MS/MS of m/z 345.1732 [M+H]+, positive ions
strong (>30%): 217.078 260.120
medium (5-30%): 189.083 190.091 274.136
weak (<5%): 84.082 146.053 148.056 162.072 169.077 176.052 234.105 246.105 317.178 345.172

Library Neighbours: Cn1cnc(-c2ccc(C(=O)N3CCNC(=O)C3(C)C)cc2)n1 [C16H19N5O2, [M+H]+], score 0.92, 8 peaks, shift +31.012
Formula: C18H21FN4O2
Precursor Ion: C18H22FN4O2+
Fragments: 274.136 C15H17FN3O+, 260.120 C14H15FN3O+, 217.078 C12H10FN2O+, 190.091 C11H11FN2+, 189.083 C11H10FN2+
Groups: amide; lactam; benzene ring; piperazine; pyrazole; aryl fluoride
Smiles: Cc1cc(C)n(-c2ccc(C(=O)N3CCNC(=O)C3(C)C)cc2F)n1
Name: 4-[4-(3,5-dimethyl-1H-pyrazol-1-yl)-3-fluorobenzoyl]-3,3-dimethylpiperazin-2-one
Instrument: Bruker timsTOF Pro 2
Collision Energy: 40 eV
Ccs: 190.4
